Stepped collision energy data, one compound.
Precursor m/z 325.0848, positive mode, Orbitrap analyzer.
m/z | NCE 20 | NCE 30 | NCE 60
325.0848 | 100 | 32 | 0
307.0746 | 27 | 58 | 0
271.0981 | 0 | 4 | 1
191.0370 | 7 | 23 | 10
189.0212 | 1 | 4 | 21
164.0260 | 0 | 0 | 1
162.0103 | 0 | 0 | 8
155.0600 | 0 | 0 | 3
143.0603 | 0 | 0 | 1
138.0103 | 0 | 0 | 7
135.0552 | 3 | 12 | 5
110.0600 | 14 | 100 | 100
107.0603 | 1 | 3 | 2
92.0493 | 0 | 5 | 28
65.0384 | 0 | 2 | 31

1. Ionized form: [M+H]+
2. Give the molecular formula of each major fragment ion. 307.0746 C17H12ClN4+, 191.0370 C10H8ClN2+, 189.0212 C10H6ClN2+, 135.0552 C7H7N2O+, 92.0493 C6H6N+
3. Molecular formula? C17H13ClN4O
4. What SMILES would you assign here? O=C(NCc1ccccn1)c1ccnc(-c2ccc(Cl)cc2)n1
